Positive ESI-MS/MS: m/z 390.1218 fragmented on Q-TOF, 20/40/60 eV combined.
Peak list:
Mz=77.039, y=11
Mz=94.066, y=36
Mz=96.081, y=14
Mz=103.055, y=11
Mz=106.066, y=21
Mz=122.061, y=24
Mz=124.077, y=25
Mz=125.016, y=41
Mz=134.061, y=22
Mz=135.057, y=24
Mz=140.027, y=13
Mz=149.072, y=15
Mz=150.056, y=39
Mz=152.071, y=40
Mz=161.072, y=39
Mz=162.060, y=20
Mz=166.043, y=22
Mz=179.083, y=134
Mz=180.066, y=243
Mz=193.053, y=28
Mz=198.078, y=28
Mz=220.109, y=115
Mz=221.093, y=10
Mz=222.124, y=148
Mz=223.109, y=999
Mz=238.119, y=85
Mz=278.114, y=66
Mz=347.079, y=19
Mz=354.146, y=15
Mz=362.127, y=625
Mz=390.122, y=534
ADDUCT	[M+H]+
NEUTRAL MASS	389.1142
PRECURSOR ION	C19H21ClN3O4+
FRAGMENTS	362.127 C18H21ClN3O3+; 278.114 C13H16N3O4+; 238.119 C11H16N3O3+; 222.124 C11H16N3O2+; 220.109 C11H14N3O2+; 180.066 C9H10NO3+; 152.071 C8H10NO2+; 125.016 C7H6Cl+
NEUTRAL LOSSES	CO (carbon monoxide) to 362.127
DIAGNOSTIC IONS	125.016 = chlorobenzyl
FORMULA	C19H20ClN3O4
RDBE	11
GROUPS	amide, lactam, benzene ring, piperazine, aryl chloride
SMILES	O=C1NCCN(C(=O)c2coc(C3CCOCC3)n2)C1c1ccccc1Cl
